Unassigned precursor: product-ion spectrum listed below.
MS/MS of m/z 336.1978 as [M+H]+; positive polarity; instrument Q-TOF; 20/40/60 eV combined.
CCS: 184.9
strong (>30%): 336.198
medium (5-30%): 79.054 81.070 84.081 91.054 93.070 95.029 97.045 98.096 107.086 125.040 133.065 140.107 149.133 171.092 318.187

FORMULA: C19H26FNO3
SMILES: O=C(COc1cccc(F)c1)N1CCCCC(C2CCOCC2)C1
